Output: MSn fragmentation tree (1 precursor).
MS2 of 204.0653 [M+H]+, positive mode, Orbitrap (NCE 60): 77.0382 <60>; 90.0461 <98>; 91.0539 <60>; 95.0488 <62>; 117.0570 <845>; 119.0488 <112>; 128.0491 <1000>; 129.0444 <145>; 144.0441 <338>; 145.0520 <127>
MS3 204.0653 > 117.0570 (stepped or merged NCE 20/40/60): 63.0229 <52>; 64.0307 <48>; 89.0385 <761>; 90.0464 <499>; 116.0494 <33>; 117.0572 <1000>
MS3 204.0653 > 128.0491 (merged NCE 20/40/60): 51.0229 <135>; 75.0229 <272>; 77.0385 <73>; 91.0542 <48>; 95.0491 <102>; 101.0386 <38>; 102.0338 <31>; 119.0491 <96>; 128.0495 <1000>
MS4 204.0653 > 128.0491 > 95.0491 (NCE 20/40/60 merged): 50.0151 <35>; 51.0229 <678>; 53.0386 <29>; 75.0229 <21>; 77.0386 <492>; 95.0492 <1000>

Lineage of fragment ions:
C11H10NO3+ -(C3H3O3)-> C8H7N+
C11H10NO3+ -(C2H4O3)-> C9H6N+
From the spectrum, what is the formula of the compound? C11H9NO3. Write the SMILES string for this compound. COc1cnc2ccccc2c1C(=O)O.
